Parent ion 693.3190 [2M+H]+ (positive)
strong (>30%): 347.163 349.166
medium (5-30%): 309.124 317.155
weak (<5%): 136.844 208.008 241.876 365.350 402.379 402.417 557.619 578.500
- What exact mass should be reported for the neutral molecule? 346.1560
- What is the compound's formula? C18H23ClN4O
- Please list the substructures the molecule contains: alcohol, tertiary amine, benzene ring, piperidine, aryl chloride
- Identify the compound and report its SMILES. CN(CCO)C1CCN(c2ccc(-c3ccccc3Cl)nn2)CC1
- Instrument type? Bruker timsTOF Pro 2
- Energy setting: 40 eV
- CCS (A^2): 238.7
